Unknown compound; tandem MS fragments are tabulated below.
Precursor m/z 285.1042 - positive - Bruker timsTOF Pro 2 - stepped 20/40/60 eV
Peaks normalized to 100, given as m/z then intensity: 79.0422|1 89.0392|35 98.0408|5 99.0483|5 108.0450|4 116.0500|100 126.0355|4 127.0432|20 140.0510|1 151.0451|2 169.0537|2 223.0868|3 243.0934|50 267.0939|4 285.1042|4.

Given [M+H]+, one obtains M = 285.1042 - 1.0073 = 284.0969 Da.
Of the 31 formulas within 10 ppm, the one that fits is C16H13FN2O2 (+2.9 ppm, RDBE 11).
Product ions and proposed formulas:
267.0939 C16H12FN2O+, loss of water (H2O)
243.0934 C14H12FN2O+, loss of ketene (C2H2O)
127.0432 C6H6FNO+, loss of C10H8NO
116.0500 C8H6N+, loss of C8H8FNO2
108.0450 C6H6NO+, loss of C10H8FNO
99.0483 C5H6FN+, loss of C11H8NO2
98.0408 C5H5FN+, loss of C11H9NO2
So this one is N-{4-[(3-cyanophenyl)methoxy]-3-fluorophenyl}acetamide, C16H13FN2O2, with SMILES CC(=O)Nc1ccc(OCc2cccc(C#N)c2)c(F)c1.
